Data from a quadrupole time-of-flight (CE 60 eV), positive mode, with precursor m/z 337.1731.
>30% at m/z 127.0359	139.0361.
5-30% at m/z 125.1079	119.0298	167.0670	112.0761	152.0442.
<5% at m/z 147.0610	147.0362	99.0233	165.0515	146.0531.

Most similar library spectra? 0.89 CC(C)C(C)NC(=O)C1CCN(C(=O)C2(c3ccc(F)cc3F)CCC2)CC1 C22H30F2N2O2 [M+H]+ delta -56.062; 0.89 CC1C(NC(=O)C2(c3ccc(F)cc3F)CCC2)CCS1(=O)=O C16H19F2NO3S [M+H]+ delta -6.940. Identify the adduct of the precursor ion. [M+H]+. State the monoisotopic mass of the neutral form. 336.1649. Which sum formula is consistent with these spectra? C18H22F2N2O2. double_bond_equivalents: 8. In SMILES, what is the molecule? CN(CCN1CCCC1=O)C(=O)C1(c2ccc(F)cc2F)CCC1.
